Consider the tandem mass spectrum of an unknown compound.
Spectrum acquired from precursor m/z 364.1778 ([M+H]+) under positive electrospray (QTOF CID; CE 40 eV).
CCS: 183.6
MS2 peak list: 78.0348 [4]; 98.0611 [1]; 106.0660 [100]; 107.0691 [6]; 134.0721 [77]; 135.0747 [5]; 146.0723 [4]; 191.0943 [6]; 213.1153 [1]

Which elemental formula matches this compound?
C20H21N5O2
2D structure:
O=C(CNC(=O)C1CC1)Nc1nc2ccccc2n1CCc1ccccn1
